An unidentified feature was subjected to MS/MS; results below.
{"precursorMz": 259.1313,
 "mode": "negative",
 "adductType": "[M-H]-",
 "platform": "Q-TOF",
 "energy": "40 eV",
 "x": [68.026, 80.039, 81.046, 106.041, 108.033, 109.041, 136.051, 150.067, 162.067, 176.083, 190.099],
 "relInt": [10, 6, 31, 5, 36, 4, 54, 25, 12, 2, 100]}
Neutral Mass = 260.1386
Formula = C12H16N6O
Groups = amide; piperidine; pyrazole
Smiles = c1cnnn1C1CCCN(C(=O)c2cn[nH]c2C)C1
Name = 1-(5-methyl-1H-pyrazole-4-carbonyl)-3-(1H-1,2,3-triazol-1-yl)piperidine
